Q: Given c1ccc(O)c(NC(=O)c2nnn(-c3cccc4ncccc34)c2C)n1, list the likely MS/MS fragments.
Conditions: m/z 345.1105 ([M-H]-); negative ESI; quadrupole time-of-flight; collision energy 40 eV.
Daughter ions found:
109.0410 9 C5H5N2O-
119.0253 45 C6H3N2O-
135.0202 62 C6H3N2O2-
143.0615 22
147.0567 6
149.0361 9
181.0772 100
209.0723 29
